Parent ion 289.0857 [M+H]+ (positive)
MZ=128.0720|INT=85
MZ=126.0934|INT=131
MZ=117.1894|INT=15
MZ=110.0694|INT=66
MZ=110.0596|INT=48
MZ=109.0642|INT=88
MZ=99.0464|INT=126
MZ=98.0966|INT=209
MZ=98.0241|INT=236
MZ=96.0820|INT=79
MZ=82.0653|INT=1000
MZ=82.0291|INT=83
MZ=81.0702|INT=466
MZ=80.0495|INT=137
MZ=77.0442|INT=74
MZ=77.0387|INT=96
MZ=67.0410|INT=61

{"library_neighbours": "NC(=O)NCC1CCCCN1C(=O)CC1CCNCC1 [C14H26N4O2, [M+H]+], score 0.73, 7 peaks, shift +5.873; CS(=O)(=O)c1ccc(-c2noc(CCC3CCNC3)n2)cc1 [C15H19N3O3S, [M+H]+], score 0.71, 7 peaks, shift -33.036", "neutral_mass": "288.0780", "formula": "C11H16N2O5S", "fragments": "98.0966 C6H12N+, 98.0241 C4H4NO2+, 82.0653 C5H8N+, 81.0702 C6H9+, 80.0495 C5H6N+", "rdbe": "5", "smiles": "CC1CCC(C(=O)O)CN1S(=O)(=O)Cc1ccon1", "instrument": "Bruker timsTOF Pro 2", "collision_energy": "60 eV", "ccs": "153.3"}
